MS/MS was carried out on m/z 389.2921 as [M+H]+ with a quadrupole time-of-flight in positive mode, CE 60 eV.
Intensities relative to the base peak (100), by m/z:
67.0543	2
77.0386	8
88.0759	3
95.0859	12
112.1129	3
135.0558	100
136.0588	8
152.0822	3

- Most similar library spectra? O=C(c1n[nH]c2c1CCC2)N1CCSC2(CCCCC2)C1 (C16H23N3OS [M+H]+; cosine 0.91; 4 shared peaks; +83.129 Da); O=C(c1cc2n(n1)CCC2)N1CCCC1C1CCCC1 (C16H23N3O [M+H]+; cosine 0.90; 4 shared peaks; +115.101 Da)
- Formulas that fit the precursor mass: C22H36N4O2 (+2.6 ppm), C19H40N4O2S (-6.1 ppm), C27H36N2 (-7.8 ppm), C20H35F3N4 (+8.9 ppm), C22H41FO2S (+9.5 ppm); 19 CHNOPSFCl formulas within 10 ppm
- Chemical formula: C22H36N4O2
- Report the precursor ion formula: C22H37N4O2+
- To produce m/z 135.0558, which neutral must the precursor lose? C15H30N2O
- Can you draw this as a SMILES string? N1(C2(CNC(=O)c3cc(C4CC4)n(C(C)(C)C)n3)CCCCC2)CCOCC1
- What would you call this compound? 1-tert-butyl-5-cyclopropyl-N-{[1-(morpholin-4-yl)cyclohexyl]methyl}-1H-pyrazole-3-carboxamide
